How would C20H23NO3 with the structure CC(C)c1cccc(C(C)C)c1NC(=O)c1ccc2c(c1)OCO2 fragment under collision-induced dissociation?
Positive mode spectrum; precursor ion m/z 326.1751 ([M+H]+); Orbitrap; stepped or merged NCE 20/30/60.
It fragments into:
92.0490  4; 95.0487  5; 111.0436  2; 120.0439  11;
123.0435  5; 149.0230  100; 242.0810  65; 284.1284  60;
326.1754  36
